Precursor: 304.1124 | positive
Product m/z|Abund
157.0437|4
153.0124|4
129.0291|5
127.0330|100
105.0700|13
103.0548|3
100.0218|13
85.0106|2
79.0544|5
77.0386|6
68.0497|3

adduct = [M+H]+
formula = C15H17N3O2S
smiles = Cc1cccc(CNC(=O)Nc2nc3c(s2)COCC3)c1
instrument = Bruker timsTOF Pro 2
collision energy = 60 eV
ccs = 172.1
